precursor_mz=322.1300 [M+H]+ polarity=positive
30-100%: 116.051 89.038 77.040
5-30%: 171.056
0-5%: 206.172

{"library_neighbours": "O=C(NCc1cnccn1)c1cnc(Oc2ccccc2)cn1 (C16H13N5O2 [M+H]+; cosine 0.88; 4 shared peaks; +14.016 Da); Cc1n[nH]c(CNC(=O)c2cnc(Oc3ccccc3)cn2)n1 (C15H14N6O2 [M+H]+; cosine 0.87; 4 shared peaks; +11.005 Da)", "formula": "C17H15N5O2", "fragments": "171.056 C10H7N2O+, 77.040 C6H5+", "rdbe": "13", "smiles": "NC(=O)Nc1ccc(NC(=O)c2ccn(-c3ccccc3)n2)cc1", "name": "N-[4-(carbamoylamino)phenyl]-1-phenyl-1H-pyrazole-3-carboxamide", "instrument": "Bruker timsTOF Pro 2", "collision_energy": "60 eV", "ccs": "270.1"}
